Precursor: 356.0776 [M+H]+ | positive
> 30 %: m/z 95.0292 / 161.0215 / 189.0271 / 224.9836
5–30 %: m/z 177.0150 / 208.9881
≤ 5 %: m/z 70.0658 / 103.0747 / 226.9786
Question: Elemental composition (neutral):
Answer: C13H16F3NO5S
Question: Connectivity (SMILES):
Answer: COC(=O)C(NS(=O)(=O)c1ccc(OC(F)(F)F)cc1)C(C)C
Question: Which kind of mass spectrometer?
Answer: Bruker timsTOF Pro 2
Question: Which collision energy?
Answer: 40 eV
Question: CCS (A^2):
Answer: 182.6
